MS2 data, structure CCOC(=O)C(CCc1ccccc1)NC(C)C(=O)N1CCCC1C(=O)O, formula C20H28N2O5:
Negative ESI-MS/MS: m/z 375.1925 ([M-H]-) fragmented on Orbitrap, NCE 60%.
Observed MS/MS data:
(44.9979, 14)[CHO2-]  (91.0549, 14)[C7H7-]  (114.0556, 100)[C5H8NO2-]
